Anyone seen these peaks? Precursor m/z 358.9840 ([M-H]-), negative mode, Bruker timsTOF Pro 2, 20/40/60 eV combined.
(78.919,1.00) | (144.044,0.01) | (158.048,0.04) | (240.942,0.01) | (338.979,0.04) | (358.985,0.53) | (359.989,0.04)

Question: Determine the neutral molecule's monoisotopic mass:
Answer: 359.9910
Question: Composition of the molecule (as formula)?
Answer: C16H10BrFN2O2
Question: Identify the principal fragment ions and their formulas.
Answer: 338.979 C16H8BrN2O2-, 158.048 C9H6N2O-, 78.919 Br-
Question: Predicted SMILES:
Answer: O=C(Nc1cc(-c2ccccc2)on1)c1cc(F)ccc1Br
